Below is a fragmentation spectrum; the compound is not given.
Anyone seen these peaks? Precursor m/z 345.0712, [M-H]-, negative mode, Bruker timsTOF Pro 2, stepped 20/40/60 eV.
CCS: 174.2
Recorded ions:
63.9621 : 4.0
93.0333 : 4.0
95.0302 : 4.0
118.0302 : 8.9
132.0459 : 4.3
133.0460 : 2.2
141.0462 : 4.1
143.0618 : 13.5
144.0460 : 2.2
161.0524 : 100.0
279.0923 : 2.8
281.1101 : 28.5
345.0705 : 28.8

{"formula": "C17H15FN2O3S", "smiles": "c1(F)ccccc1C1(NS(=O)(=O)Cc2noc3ccccc23)CC1"}
